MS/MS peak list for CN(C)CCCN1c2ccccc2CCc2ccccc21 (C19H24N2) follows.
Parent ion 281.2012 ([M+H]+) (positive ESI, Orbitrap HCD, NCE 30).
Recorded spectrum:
strong (>30%): 58.065 [C3H8N+] 86.096 [C5H12N+]
weak (<5%): 208.113 [C15H14N+]
